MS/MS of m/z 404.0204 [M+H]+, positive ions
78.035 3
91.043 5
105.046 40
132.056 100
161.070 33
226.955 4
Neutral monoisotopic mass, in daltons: 403.0118. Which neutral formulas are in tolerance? C10H11ClN9O3PS (-0.1 ppm), C19H6ClF4N3O (-1.1 ppm), C14H9ClF3N5O2S (+3.4 ppm), C12H5F4N7O3S (+5.1 ppm), C14H11F2N3O5S2 (+5.7 ppm); 224 CHNOPSFCl formulas within 10 ppm. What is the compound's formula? C14H9ClF3N5O2S. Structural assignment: c1c(Cl)ccc(S(=O)(=O)Nc2cccc(-n3cnnn3)c2)c1C(F)(F)F. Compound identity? 4-chloro-N-[3-(1H-1,2,3,4-tetrazol-1-yl)phenyl]-2-(trifluoromethyl)benzene-1-sulfonamide. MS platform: Bruker timsTOF Pro 2. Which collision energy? 40 eV. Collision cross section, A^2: 189.2.
